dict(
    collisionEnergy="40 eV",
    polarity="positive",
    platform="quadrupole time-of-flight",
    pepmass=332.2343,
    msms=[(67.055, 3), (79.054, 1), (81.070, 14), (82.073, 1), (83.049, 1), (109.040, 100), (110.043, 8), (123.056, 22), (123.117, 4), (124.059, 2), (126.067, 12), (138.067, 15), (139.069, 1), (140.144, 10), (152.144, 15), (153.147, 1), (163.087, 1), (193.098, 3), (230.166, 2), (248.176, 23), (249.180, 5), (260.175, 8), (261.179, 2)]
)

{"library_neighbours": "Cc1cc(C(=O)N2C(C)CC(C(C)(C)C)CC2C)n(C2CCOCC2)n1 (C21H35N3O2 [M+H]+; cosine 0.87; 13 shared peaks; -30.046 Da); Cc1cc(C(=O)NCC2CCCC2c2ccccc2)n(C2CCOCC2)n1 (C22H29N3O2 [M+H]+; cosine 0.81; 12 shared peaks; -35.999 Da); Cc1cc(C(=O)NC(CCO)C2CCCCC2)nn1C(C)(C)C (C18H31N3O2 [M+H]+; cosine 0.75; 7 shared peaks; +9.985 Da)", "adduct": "[M+H]+", "formula": "C19H29N3O2", "precursor_ion": "C19H30N3O2+", "smiles": "Cc1cc(C(=O)N2CCCC3CCCCC32)n(C2CCOCC2)n1"}
